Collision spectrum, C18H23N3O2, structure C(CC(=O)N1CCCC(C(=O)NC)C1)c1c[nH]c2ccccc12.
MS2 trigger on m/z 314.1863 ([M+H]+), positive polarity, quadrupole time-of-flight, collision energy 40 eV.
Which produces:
- 30-100%: 84.081 [C5H10N+]	112.076 [C6H10NO+]	130.066 [C9H8N+]	143.119 [C7H15N2O+]
- 5-30%: 114.092 [C6H12NO+]	125.108 [C7H13N2+]
- 0-5%: 100.076 [C5H10NO+]	144.081 [C10H10N+]	172.076 [C11H10NO+]
